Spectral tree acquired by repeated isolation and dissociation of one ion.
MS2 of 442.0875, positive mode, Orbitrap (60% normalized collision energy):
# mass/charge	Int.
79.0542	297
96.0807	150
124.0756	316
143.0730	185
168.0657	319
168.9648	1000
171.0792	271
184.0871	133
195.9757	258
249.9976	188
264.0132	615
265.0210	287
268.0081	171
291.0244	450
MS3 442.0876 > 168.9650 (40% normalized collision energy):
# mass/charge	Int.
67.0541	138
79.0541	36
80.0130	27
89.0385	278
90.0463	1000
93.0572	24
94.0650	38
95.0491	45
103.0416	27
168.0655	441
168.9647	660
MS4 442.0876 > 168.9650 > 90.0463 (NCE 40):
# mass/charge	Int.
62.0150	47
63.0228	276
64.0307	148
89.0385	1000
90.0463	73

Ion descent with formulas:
C20H21BrN5O2+ -(C13H15N5O2)-> C7H6Br+ -(Br)-> C7H6+
Question: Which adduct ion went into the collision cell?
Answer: [M+H]+
Question: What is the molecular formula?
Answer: C20H20BrN5O2
Question: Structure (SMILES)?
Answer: O=C(c1noc2c1CCCC2)N1CCn2c(Cc3cccc(Br)c3)nnc2C1
